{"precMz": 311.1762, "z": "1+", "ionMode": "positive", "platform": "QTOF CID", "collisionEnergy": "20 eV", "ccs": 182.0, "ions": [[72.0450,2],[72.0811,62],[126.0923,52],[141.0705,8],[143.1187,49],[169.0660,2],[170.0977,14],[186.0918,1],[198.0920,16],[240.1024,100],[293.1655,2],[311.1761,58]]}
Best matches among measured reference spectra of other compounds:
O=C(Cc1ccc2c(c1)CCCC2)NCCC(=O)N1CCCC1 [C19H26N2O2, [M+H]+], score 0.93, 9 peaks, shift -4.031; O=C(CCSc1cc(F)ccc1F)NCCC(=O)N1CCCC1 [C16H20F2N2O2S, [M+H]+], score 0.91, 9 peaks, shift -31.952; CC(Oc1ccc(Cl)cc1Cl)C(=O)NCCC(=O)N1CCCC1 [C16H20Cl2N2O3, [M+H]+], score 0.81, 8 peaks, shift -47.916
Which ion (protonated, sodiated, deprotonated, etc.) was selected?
[M+H]+
Which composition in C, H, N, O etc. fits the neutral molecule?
C19H22N2O2
Molecular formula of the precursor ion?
C19H23N2O2+
Note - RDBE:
10
2D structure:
O=C(Cc1ccc2ccccc2c1)NCCC(=O)N1CCCC1
